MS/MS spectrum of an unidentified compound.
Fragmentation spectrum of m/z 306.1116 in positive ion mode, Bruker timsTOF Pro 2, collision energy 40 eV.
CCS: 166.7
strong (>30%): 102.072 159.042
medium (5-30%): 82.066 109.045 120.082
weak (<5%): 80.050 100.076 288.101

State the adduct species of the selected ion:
[M+H]+
Predicted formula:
C14H15F4NO2
Can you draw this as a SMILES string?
O=C(Cc1ccc(C(F)(F)F)cc1)N1CC(F)CC1CO
